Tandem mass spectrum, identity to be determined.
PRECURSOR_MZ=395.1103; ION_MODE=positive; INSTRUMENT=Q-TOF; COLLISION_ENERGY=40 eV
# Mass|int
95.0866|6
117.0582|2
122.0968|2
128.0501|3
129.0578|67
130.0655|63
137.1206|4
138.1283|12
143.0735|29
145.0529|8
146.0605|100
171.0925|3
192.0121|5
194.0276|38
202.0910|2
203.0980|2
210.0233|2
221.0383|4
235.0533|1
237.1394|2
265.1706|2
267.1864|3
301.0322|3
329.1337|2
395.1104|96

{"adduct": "[M+H]+", "formula": "C18H22N2O4S2", "smiles": "O=S(=O)(c1ccc2ncccc2c1)N1CCS(=O)(=O)C2(CCCCC2)C1"}
